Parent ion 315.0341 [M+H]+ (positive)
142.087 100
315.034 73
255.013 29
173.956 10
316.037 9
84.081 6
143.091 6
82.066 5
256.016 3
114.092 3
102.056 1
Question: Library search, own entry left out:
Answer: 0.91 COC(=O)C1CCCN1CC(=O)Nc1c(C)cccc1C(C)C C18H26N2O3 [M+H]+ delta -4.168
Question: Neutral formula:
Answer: C12H15BrN2O3
Question: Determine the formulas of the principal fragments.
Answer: 255.013 C10H12BrN2O+; 173.956 C5H5BrNO+; 142.087 C7H12NO2+; 84.081 C5H10N+; 82.066 C5H8N+
Question: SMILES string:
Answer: COC(=O)CN1CCC(Oc2cncc(Br)c2)C1
Question: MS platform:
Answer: Bruker timsTOF Pro 2
Question: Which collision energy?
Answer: 20 eV
Question: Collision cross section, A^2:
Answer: 167.8
